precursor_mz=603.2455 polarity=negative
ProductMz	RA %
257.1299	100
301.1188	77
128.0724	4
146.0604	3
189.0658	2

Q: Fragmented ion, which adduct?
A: [2M-H]-
Q: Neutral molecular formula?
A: C16H18N2O4
Q: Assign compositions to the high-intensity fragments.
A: 301.1188 C16H17N2O4-; 257.1299 C15H17N2O2-; 128.0724 C6H10NO2-
Q: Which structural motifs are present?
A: carboxylic acid, amide, lactam, benzene ring, pyrrolidine
Q: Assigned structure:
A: O=C(O)CC1CCCN1C(=O)CN1Cc2ccccc2C1=O
Q: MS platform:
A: Bruker timsTOF Pro 2
Q: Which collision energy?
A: 40 eV
Q: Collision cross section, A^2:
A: 234.5
